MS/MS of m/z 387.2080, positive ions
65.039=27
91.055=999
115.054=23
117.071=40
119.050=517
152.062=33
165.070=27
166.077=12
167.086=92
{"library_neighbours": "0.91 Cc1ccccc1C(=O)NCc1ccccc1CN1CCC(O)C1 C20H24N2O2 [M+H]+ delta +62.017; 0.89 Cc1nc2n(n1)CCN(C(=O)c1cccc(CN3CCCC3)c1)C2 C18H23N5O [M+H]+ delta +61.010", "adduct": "[M+H]+", "formula": "C25H26N2O2", "fragments": "167.086 C13H11+, 119.050 C8H7O+, 117.071 C9H9+, 91.055 C7H7+", "diagnostic_ions": "91.055 = benzyl/tropylium", "smiles": "c1cccc(C(CCNC(=O)CNC(=O)c2ccccc2C)c2ccccc2)c1", "instrument": "Bruker timsTOF Pro 2", "collision_energy": "60 eV", "ccs": "199.3"}
